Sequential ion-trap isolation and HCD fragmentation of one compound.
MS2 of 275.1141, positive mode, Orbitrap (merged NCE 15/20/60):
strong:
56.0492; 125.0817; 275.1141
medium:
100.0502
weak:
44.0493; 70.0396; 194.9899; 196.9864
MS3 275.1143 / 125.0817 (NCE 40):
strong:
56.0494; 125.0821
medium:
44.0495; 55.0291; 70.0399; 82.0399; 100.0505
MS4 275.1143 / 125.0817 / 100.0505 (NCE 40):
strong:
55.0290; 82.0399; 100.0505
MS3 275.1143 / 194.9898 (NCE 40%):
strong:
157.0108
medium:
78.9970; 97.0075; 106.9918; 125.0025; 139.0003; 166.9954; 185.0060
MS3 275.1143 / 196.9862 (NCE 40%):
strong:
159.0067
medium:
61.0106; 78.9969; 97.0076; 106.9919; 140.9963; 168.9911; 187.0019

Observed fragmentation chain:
C13H15N4O3+, minus C8H6O3 gives C5H9N4+
- Ionized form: [M+H]+
- Which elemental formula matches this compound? C13H14N4O3
- Structure, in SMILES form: COc1ccc(O)c(C(=O)N2CCn3cnnc3C2)c1
